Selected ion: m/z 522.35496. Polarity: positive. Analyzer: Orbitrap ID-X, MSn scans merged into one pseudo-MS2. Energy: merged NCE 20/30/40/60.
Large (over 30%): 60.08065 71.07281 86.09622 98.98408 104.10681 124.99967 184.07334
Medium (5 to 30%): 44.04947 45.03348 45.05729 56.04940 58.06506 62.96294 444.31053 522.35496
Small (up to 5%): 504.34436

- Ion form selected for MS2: [M]+
- Write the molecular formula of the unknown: C26H53NO7P+
- Key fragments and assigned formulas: 184.07334 C5H15NO4P+; 124.99967 C2H6O4P+; 104.10681 C5H14NO+; 98.98408 H4O4P+; 86.09622 C5H12N+
- Chemical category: Lipids and lipid-like molecules > Glycerophospholipids
- Assigned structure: CCCCCCCCC=CCCCCCCCC(=O)OCC(O)COP(=O)(O)OCC[N+](C)(C)C
- So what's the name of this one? 1-Oleoylglycerophosphocholine
